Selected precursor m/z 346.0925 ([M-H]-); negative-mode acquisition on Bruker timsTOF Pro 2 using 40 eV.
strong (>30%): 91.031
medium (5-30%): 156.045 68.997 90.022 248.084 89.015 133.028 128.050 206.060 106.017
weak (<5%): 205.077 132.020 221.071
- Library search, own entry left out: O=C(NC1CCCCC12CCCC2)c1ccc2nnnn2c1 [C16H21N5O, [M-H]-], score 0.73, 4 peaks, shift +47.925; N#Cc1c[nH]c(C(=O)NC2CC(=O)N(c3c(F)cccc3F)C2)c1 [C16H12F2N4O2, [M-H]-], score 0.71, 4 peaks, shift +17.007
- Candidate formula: C16H12F3N5O
- Structure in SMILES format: O=C(NC1(C(F)(F)F)CCc2ccccc21)c1ccn2nnnc2c1
- Which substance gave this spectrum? N-[1-(trifluoromethyl)-2,3-dihydro-1H-inden-1-yl]-[1,2,3,4]tetrazolo[1,5-a]pyridine-7-carboxamide
